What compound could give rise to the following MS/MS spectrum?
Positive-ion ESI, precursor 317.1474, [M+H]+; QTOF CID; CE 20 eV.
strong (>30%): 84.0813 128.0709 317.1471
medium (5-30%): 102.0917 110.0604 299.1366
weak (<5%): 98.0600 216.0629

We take [M+H]+, so the intact neutral weighs 317.1474 - 1.0073 = 316.1401 Da.
10 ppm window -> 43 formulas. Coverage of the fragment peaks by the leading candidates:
C15H19F3N2O2 +0.8 ppm, 100%
C13H16N8O2 +1.6 ppm, 100%
C12H20N4O6 +5.8 ppm, 100%
C13H16N8O2 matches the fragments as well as C15H19F3N2O2; still, the formula is C15H19F3N2O2 (+0.8 ppm, RDBE 6).
Interpreting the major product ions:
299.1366 C15H18F3N2O+, loss of water (H2O)
128.0709 C6H10NO2+, loss of C9H10F3N
110.0604 C6H8NO+, loss of C9H12F3NO
102.0917 C5H12NO+, loss of C10H8F3NO
84.0813 C5H10N+, loss of C10H10F3NO2
Each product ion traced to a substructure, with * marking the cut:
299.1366 *C1(CC)CN(C(=O)NC(Cc2ccccc2)C(F)(F)F)C1
128.0709 *C(=O)N1CC(O)(CC)C1
110.0604 *C(=O)N1CC(*)(CC)C1
102.0917 *N1CC(O)(CC)C1
The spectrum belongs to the C15H19F3N2O2 compound FC(F)(F)C(Cc1ccccc1)NC(=O)N1CC(O)(CC)C1.
